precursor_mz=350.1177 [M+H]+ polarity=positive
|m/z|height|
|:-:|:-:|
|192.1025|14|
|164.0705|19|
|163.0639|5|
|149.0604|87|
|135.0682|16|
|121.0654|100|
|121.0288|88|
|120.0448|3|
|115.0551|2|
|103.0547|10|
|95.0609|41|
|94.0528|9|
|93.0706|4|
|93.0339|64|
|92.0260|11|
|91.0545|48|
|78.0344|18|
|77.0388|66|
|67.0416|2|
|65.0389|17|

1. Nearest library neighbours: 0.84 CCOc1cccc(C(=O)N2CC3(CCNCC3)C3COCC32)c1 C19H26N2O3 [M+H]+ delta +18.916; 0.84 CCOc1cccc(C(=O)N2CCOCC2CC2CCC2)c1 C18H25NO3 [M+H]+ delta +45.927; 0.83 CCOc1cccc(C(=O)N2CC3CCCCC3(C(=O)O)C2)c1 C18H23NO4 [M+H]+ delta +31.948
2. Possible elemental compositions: C9H25ClN5O3PS (0.0 ppm), C10H18F3N3O7 (+2.1 ppm), C16H19N3O4S (+2.3 ppm), C13H18ClF2N5O2 (-3.7 ppm); 87 CHNOPSFCl formulas within 10 ppm
3. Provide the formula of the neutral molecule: C16H19N3O4S
4. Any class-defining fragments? 77.0388 = phenyl
5. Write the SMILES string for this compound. CCOc1cccc(C(=O)NCCS(=O)(=O)Nc2ccccn2)c1
6. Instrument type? Bruker timsTOF Pro 2
7. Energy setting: 60 eV
8. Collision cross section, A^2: 184.8
